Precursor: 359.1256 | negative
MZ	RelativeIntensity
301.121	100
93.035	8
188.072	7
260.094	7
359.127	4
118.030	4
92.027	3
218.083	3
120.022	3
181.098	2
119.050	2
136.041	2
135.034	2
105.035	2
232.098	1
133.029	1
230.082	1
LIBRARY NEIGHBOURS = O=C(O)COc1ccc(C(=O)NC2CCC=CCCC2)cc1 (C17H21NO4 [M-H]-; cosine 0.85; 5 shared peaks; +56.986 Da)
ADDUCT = [M-H]-
FORMULA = C18H20N2O6
SMILES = Cc1cc(C2(NC(=O)c3ccc(OCC(=O)O)cc3)CCOCC2)on1
INSTRUMENT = Bruker timsTOF Pro 2
COLLISION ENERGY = stepped 20/40/60 eV
CCS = 190.6
